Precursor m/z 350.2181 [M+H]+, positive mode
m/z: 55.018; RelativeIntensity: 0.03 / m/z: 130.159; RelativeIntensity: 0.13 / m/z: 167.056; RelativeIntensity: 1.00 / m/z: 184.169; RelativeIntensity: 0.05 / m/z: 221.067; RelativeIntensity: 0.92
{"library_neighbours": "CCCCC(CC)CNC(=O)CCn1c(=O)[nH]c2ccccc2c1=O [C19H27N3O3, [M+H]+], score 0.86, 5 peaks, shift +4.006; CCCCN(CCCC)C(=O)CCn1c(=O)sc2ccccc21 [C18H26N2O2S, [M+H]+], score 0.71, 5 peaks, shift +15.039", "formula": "C17H27N5O3", "precursor_ion": "C17H28N5O3+", "rdbe": "7", "smiles": "CC(C)CN(CC(C)C)C(=O)CCn1c(=O)c2[nH]cnc2n(C)c1=O", "instrument": "Orbitrap ID-X", "collision_energy": "30% (normalized)"}
